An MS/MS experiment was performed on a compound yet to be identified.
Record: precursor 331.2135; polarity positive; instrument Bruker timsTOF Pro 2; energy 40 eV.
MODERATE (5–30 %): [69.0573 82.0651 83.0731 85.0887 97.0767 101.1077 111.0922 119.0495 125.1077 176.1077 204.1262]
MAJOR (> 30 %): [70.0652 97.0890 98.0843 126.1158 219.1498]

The [M+H]+ assignment implies a neutral mass of 331.2135 - 1.0073 = 330.2062 Da.
Mass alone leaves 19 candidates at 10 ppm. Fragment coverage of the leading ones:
C9H28FN8O2P +1.6 ppm, 80%
C18H26N4O2 +2.0 ppm, 100%
C13H27ClN8 +4.6 ppm, 93%
C11H23FN10O +6.6 ppm, 100%
Equal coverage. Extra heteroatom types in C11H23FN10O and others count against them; C18H26N4O2 stands (+2.0 ppm, RDBE 8).
Which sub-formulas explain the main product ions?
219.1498 C13H19N2O+, loss of C5H8N2O
126.1158 C7H14N2+, loss of C11H13N2O2
98.0843 C5H10N2+, loss of C13H17N2O2
97.0890 C6H11N+, loss of C12H16N3O2
70.0652 C4H8N+, loss of C14H19N3O2
Which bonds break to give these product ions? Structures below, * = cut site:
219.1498 *CN1CCN(CCOc2ccccc2)CC1
126.1158 *CCN1CCN(C*)CC1
The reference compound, CC(C)c1nnc(CN2CCN(CCOc3ccccc3)CC2)o1, has the formula C18H26N4O2.
Some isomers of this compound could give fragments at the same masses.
